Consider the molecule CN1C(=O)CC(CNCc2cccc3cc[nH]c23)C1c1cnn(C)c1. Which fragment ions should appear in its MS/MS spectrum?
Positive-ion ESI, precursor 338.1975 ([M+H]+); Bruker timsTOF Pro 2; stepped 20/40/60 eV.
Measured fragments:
103.054 / 27, 130.066 / 1000, 148.097 / 41, 159.119 / 57, 169.135 / 56
Collision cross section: 183.7
